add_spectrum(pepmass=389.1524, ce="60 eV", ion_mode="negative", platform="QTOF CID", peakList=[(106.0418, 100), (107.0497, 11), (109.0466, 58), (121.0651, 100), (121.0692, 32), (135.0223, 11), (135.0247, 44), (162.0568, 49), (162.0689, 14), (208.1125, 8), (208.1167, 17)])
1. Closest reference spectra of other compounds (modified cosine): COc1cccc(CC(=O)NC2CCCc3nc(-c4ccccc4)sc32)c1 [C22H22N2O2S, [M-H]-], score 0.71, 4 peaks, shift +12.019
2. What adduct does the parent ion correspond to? [M+HCOO]-
3. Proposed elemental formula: C19H21FN2O3
4. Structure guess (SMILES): c1(F)ccc(CC(=O)NCCNC(=O)c2ccc(OC)cc2C)cc1
